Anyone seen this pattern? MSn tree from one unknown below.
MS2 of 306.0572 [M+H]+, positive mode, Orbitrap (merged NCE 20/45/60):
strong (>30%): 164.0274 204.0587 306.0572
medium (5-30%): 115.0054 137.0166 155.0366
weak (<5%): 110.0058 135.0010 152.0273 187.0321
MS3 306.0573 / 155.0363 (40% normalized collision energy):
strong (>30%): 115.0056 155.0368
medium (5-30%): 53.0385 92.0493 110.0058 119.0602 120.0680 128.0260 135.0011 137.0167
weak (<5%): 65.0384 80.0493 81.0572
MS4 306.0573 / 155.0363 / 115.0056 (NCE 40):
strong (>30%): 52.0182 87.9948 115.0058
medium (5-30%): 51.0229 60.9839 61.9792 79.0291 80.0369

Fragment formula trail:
C13H13ClN5S+, minus C6H5N3S gives C7H8ClN2+, minus C3H4 gives C4H4ClN2+
Molecular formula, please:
C13H12ClN5S
Annotated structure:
Clc1cnn(CC2CN(c3ncnc4ccsc34)C2)c1
What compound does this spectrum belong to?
4-chloro-1-[(1-{thieno[3,2-d]pyrimidin-4-yl}azetidin-3-yl)methyl]-1H-pyrazole
